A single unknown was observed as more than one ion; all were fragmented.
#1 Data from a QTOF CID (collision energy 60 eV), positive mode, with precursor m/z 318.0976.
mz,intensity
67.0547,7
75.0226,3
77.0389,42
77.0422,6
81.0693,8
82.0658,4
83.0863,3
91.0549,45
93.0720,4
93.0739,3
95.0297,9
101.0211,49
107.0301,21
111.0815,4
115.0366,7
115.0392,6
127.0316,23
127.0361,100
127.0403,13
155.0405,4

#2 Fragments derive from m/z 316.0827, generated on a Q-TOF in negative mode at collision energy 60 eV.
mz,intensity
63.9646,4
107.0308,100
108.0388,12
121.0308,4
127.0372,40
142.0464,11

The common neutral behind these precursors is 317.0903 from 318.0976 as [M+H]+; 317.0900 from 316.0827 as [M-H]-.
Question: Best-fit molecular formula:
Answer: C14H17F2NO3S
Question: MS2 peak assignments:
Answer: from the [M-H]- precursor, 127.0372 C7H5F2-; 107.0308 C7H4F-
Question: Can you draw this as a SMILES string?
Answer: Cc1cc(F)c(S(=O)(=O)NCC2CC3CCC2O3)cc1F
